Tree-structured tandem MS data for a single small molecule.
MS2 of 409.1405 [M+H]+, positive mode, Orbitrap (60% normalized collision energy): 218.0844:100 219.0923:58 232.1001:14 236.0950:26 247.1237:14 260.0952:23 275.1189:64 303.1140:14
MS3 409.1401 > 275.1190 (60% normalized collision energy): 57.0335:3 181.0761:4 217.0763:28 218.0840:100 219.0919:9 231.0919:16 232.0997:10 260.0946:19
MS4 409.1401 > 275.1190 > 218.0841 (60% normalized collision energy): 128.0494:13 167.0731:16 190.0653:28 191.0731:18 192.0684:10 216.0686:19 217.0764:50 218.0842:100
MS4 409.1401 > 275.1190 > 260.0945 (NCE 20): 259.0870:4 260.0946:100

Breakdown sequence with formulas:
C22H21N2O6+ -(C4H6O5)-> C18H15N2O+ -(C3H5O)-> C15H10N2+
C22H21N2O6+ -(C4H6O5)-> C18H15N2O+ -(CH3)-> C17H12N2O+
Q: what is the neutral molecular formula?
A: C22H20N2O6
Q: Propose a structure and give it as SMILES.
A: CCC1(O)C(=O)OCc2c1cc1n(c2=O)C(OCCO)c2cc3ccccc3nc2-1
